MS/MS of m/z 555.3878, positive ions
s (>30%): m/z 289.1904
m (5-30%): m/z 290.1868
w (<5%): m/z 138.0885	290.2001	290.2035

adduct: [2M+Na]+
formula: C15H26N2O2
precursor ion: C30H52N4NaO4+
groups: alcohol, urea
smiles: CC(C)(O)C1CN(C(=O)NC2CCCC3(CC3)C2)C1
instrument: Bruker timsTOF Pro 2
collision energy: 60 eV
ccs: 251.6
